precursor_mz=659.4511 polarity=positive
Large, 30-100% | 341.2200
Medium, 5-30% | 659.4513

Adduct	[2M+Na]+
Formula	C19H30N2O2
Fragments	341.2200 C19H30N2NaO2+
Instrument	Bruker timsTOF Pro 2
Collision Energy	20 eV
Ccs	264.1
